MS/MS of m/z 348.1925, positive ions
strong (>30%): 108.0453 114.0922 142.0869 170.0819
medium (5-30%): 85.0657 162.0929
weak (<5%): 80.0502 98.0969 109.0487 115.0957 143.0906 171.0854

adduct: [M+H]+
formula: C18H25N3O4
smiles: O=C(CN1CCCCC(O)C1=O)NCc1ccc(OCC2CC2)nc1
name: N-{[6-(cyclopropylmethoxy)pyridin-3-yl]methyl}-2-(3-hydroxy-2-oxoazepan-1-yl)acetamide
instrument: Bruker timsTOF Pro 2
collision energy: 40 eV
ccs: 182.2
